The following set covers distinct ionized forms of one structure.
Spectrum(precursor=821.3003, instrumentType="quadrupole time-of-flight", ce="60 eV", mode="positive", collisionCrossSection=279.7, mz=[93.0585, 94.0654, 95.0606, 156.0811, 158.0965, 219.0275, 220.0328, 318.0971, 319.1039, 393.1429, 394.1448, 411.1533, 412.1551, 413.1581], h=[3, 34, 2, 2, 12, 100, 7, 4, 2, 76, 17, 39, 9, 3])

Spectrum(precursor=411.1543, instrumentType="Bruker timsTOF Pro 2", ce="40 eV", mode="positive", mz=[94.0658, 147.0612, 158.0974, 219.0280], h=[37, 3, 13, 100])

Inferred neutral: 410.1465 from 821.3003 as [2M+H]+, 410.1470 from 411.1543 as [M+H]+
1. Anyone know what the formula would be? C23H23FN2O2S
2. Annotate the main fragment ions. from the [2M+H]+ precursor, 393.1429 C23H22FN2OS+, 219.0275 C12H8FOS+, 158.0965 C11H12N+, 94.0654 C6H8N+
3. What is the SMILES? Cc1cc(C(=O)N2CCC(O)(Cc3ccncc3)CC2)sc1-c1ccc(F)cc1
4. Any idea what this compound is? 1-[5-(4-fluorophenyl)-4-methylthiophene-2-carbonyl]-4-[(pyridin-4-yl)methyl]piperidin-4-ol
